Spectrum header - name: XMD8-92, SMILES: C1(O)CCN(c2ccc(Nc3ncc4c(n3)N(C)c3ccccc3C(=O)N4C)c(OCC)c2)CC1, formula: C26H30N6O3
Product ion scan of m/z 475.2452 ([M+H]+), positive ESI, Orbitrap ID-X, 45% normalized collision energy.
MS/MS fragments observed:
214.0980 100 C12H12N3O+
221.1414 57 C13H19NO2+
345.1472 45
390.1822 51
400.1783 33 C23H22N5O2+
411.1932 20 C24H23N6O+
417.2055 76 C23H25N6O2+
429.2054 32 C24H25N6O2+
445.2113 26 C25H27N5O3+
446.2076 74 C24H26N6O3+
457.2357 20 C26H29N6O2+
475.2466 83 C26H31N6O3+
